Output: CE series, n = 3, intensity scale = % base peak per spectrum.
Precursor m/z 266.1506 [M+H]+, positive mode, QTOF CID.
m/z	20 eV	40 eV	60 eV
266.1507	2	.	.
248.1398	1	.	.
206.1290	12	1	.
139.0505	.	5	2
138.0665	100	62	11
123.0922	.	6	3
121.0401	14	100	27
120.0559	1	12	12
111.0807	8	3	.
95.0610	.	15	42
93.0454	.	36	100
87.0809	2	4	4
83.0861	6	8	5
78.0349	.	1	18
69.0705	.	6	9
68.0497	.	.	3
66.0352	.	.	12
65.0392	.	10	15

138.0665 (C6H8N3O+) rules the low-energy spectrum, and 93.0454 (C5H5N2+) rules the high-energy one.
{"formula": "C13H19N3O3", "smiles": "O=C(NC(CC)(CC)CC(=O)O)c1ccc(C)nn1", "name": "3-ethyl-3-[(6-methylpyridazin-3-yl)formamido]pentanoic acid"}
